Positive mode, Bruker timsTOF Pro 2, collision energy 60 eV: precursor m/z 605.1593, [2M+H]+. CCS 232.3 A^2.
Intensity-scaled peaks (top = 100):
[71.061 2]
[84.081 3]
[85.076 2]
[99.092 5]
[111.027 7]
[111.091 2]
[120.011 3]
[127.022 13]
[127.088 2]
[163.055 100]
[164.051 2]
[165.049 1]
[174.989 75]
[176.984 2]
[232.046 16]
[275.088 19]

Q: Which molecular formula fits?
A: C12H18N2O3S2
Q: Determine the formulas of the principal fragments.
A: 275.088 C11H19N2O2S2+; 232.046 C9H14NO2S2+; 174.989 C6H7O2S2+
Q: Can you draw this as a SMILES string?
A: CC1C(=O)NCCCN1S(=O)(=O)c1sc(C)cc1C
